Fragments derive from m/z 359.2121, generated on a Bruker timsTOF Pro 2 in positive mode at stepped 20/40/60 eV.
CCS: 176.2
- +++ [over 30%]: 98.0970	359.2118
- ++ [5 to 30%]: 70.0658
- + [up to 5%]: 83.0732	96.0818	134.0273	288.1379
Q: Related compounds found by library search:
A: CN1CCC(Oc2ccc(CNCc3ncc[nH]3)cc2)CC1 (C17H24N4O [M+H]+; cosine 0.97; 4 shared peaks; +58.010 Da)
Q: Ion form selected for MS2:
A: [M+H]+
Q: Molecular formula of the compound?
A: C16H30N4O3S
Q: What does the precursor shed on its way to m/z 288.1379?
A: C4H9N
Q: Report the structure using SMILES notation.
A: CC1CN(C(=O)CN2CCCS2(=O)=O)CCN1C1CCN(C)CC1
